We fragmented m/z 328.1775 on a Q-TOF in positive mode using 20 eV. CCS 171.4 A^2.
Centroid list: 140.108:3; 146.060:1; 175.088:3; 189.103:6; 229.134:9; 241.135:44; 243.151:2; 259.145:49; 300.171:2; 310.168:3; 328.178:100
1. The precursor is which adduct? [M+H]+
2. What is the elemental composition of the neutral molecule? C17H21N5O2
3. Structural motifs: alcohol; tertiary amine; nitrile; benzene ring; piperidine
4. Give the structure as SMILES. c1c(C#N)cccc1OCCN1CCCC(O)(Cn2ccnn2)C1
